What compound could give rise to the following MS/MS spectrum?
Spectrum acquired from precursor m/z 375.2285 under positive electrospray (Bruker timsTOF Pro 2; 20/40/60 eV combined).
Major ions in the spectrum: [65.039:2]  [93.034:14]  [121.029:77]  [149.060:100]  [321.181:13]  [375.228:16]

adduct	[M+H]+
neutral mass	374.2206
precursor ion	C21H31N2O4+
fragments	321.181 C17H25N2O4+, 149.060 C9H9O2+, 121.029 C7H5O2+, 93.034 C6H5O+
formula	C21H30N2O4
rdbe	8
groups	amide; benzene ring; piperidine
name	2-(cyclopropylmethoxy)-N-[1-(4-ethoxybenzoyl)piperidin-4-yl]propanamide
smiles	CCOc1ccc(C(=O)N2CCC(NC(=O)C(C)OCC3CC3)CC2)cc1
